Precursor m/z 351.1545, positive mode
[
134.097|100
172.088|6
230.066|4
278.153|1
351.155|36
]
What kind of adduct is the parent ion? [M+H]+. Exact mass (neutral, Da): 350.1467. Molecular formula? C16H17F3N6. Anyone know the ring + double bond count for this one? 10. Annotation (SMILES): n1c[nH]c2nc(C(F)(F)F)nc(N(C)Cc3cccc(N(C)C)c3)c12. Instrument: Bruker timsTOF Pro 2. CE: 20 eV. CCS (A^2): 175.8.
